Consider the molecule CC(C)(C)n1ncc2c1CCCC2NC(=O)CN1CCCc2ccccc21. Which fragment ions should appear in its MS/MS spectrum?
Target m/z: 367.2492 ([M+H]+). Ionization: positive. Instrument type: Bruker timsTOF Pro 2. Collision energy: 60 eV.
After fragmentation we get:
strong (>30%): 146.0969 121.0764
medium (5-30%): 94.0655
weak (<5%): 131.0732 118.0654 104.0499 81.0450 77.0389
CCS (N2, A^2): 187.9
